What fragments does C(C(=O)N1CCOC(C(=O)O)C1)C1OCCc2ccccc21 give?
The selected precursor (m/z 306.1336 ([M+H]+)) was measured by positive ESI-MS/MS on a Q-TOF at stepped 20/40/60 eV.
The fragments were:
77.0389 <4> [C6H5+]  79.0545 <4> [C6H7+]  91.0546 <3> [C7H7+]  103.0547 <6> [C8H7+]  105.0703 <22> [C8H9+]  115.0546 <7> [C9H7+]  132.0660 <6> [C5H10NO3+]  133.0655 <100> [C9H9O+]  306.1347 <16> [C16H20NO5+]
